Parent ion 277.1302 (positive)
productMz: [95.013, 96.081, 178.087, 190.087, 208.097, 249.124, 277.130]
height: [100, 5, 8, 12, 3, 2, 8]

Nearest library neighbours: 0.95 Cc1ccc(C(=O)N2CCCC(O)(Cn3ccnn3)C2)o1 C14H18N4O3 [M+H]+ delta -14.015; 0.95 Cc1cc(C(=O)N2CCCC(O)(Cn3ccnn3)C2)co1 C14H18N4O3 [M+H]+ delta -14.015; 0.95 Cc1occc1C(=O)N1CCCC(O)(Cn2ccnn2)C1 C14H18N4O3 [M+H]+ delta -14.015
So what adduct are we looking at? [M+H]+
Best-fit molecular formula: C13H16N4O3
Which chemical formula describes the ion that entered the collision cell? C13H17N4O3+
Can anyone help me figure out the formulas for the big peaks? 208.097 C11H14NO3+, 190.087 C11H12NO2+, 178.087 C10H12NO2+, 96.081 C6H10N+, 95.013 C5H3O2+
Substructures: amide, alcohol, piperidine, furan
Report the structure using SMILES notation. O=C(c1ccoc1)N1CCCC(O)(Cn2ccnn2)C1
MS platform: Bruker timsTOF Pro 2
Collision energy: stepped 20/40/60 eV
CCS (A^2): 158.4
